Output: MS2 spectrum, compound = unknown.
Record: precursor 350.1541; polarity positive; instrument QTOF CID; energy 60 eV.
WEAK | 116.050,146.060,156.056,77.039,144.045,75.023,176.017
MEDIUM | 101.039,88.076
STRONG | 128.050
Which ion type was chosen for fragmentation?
[M+H]+
Formula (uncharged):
C17H23N3O3S
Structural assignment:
c12cccc(S(=O)(=O)NCC(C)(C)N3CCOCC3)c1ccnc2
